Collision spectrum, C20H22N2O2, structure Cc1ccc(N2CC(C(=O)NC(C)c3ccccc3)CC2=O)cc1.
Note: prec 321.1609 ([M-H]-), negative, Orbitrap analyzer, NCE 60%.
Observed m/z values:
41.998 384
55.018 344
97.016 486
118.066 322
174.092 999
202.086 542
